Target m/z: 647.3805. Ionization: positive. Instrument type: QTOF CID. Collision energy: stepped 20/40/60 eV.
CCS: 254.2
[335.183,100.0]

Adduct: [2M+Na]+
Neutral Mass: 312.1950
Formula: C18H24N4O
